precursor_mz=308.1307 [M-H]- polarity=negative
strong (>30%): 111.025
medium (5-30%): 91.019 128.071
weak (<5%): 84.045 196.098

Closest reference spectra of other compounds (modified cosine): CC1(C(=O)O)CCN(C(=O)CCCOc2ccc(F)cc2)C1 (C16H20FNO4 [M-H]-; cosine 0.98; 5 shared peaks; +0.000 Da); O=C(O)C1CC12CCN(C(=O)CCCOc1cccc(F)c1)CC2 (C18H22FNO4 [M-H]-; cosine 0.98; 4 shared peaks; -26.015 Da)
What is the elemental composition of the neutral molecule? C16H20FNO4
Interpreted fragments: 196.098 C10H14NO3-, 128.071 C6H10NO2-, 111.025 C6H4FO-, 91.019 C6H3O-
Give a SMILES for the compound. CC1(C(=O)O)CCN(C(=O)CCCOc2cccc(F)c2)C1
Instrument: Bruker timsTOF Pro 2
Collision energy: 40 eV
Collision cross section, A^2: 172.7
